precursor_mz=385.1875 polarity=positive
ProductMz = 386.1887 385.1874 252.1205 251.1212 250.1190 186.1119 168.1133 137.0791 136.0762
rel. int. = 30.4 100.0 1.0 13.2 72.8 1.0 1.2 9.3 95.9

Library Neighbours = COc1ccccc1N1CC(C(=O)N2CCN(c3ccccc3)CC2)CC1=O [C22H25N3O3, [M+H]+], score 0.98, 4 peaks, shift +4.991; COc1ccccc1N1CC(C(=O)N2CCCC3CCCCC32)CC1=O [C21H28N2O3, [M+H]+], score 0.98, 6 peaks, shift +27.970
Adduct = [M+H]+
Candidate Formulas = C20H24N4O4 (+1.2 ppm), C16H31F2N2O2PS (-2.5 ppm), C17H28N4O4S (-7.6 ppm); 82 CHNOPSFCl formulas within 10 ppm
Formula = C20H24N4O4
Fragments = 250.1190 C12H16N3O3+, 136.0762 C8H10NO+
Name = 1-(3-methoxyphenyl)-4-[4-(3-methyl-1,2,4-oxadiazol-5-yl)piperidine-1-carbonyl]pyrrolidin-2-one
Smiles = COc1cccc(N2CC(C(=O)N3CCC(c4nc(C)no4)CC3)CC2=O)c1
Instrument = Bruker timsTOF Pro 2
Collision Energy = 20 eV
Ccs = 190.8
